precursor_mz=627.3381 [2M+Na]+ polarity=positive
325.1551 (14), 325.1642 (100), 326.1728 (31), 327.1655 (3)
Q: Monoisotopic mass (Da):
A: 302.1743
Q: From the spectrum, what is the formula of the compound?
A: C16H22N4O2
Q: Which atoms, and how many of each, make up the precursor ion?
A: C32H44N8NaO4+
Q: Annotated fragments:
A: 325.1642 C16H22N4NaO2+
Q: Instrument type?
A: Bruker timsTOF Pro 2
Q: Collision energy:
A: 20 eV
Q: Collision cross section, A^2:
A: 243.1
